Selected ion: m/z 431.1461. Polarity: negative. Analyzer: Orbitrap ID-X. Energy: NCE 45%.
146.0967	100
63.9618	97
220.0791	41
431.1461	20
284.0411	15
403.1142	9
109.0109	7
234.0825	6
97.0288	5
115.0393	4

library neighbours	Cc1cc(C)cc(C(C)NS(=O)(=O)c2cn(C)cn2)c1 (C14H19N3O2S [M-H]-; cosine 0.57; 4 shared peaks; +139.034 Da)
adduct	[M-H]-
candidate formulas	C22H28N2O3S2 (-1.8 ppm), C14H27ClF2N6O3S (+2.7 ppm), C22H25FN2O4S (+3.4 ppm), C15H34ClN4O2PS2 (-3.6 ppm), C14H29FN4O6S2 (+4.9 ppm); 103 CHNOPSFCl formulas within 5 ppm
formula	C22H28N2O3S2
fragments	403.1142 C20H23N2O3S2-; 284.0411 C12H14NO3S2-; 220.0791 C12H14NOS-; 146.0967 C10H12N-; 109.0109 C6H5S-; 63.9618 O2S-
smiles	c1cc(C(C)NS(=O)(=O)c2cc3c(s2)CCN(C(=O)C2CCC2)C3)ccc1CC
name	5-CYCLOBUTANECARBONYL-N-[1-(4-ETHYLPHENYL)ETHYL]-4H,5H,6H,7H-THIENO[3,2-C]PYRIDINE-2-SULFONAMIDE
